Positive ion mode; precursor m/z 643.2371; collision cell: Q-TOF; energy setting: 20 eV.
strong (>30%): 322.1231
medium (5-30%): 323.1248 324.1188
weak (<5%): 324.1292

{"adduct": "[2M+H]+", "formula": "C15H19N3O3S"}
